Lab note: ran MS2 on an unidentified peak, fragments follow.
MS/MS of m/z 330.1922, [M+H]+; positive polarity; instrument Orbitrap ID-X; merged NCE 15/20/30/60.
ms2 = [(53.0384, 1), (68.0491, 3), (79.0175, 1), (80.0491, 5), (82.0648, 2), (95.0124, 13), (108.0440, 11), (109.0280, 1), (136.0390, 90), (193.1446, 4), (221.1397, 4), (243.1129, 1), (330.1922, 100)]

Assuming [M+H]+, subtracting the adduct gives 330.1922 - 1.0073 = 329.1849 Da for the neutral.
Searched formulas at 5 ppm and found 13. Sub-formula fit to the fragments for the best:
C17H23N5O2 -0.8 ppm, 100%
C9H25ClFN9O -1.6 ppm, 83%
C12H24ClN9 +1.8 ppm, 91%
C14H24FN5O3 -4.2 ppm, 99%
Equal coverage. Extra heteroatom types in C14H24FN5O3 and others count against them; C17H23N5O2 stands (-0.8 ppm, RDBE 9).
Fragments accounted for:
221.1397 C11H17N4O+, loss of C6H7NO
193.1446 C10H17N4+, loss of C7H7NO2
136.0390 C7H6NO2+, loss of C10H18N4
108.0440 C6H6NO+, loss of C11H18N4O
80.0491 C5H6N+, loss of C12H18N4O2
The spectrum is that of 2-METHOXY-5-[4-(4-PROPYL-4H-1,2,4-TRIAZOL-3-YL)PIPERIDINE-1-CARBONYL]PYRIDINE, C17H23N5O2, SMILES CCCn1cnnc1C1CCN(C(=O)c2ccc(OC)nc2)CC1.
